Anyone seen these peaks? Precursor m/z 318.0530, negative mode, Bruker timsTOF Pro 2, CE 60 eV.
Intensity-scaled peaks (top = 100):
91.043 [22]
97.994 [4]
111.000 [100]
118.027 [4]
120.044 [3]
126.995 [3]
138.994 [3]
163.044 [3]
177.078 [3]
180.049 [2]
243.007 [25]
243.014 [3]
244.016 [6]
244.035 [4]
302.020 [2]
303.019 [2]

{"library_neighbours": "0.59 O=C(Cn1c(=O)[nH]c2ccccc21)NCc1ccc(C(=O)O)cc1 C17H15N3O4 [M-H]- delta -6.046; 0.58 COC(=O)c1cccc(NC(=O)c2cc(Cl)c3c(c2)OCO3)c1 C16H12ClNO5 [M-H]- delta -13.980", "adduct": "[M-H]-", "formula": "C16H14ClNO4", "precursor_ion": "C16H13ClNO4-", "groups": "ester, amide, methoxy, benzene ring, aryl chloride", "smiles": "c1(NC(=O)c2cc(Cl)ccc2OC)ccc(C(=O)OC)cc1", "name": "methyl 4-(5-chloro-2-methoxybenzamido)benzoate"}
